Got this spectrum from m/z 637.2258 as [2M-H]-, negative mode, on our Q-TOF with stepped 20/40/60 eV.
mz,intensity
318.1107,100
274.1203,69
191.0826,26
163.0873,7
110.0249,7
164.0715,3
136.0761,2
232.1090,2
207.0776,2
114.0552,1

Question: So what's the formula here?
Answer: C15H17N3O5
Question: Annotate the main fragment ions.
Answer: 318.1107 C15H16N3O5-; 274.1203 C14H16N3O3-; 191.0826 C10H11N2O2-
Question: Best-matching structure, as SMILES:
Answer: CC(C)C(NC(=O)c1ccc(C(=O)O)o1)c1nc(C2CC2)no1
